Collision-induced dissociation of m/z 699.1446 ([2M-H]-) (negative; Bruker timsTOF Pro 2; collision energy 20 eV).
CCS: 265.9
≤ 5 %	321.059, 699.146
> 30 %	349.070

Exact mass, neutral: 350.0764
Molecular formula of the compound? C16H10N6O4
